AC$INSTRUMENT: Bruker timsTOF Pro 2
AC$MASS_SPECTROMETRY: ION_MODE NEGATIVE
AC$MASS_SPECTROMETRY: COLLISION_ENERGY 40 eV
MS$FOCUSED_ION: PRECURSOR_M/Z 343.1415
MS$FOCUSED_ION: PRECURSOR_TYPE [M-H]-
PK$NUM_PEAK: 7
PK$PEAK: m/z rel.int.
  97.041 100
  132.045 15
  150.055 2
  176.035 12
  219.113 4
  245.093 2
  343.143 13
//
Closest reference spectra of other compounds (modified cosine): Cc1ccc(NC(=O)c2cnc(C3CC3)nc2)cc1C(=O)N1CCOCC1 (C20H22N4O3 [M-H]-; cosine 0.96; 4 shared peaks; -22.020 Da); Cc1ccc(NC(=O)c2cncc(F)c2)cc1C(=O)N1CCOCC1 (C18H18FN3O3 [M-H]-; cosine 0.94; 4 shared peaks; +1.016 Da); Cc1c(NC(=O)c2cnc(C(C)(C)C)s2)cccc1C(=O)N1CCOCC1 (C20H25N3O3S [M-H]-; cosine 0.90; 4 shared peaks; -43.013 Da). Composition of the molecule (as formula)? C17H20N4O4. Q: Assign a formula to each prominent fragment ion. 219.113 C12H15N2O2-; 132.045 C8H6NO-; 97.041 C4H5N2O-. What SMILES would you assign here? Cc1ccc(NC(=O)c2c[nH]c(=O)n2C)cc1C(=O)N1CCOCC1.
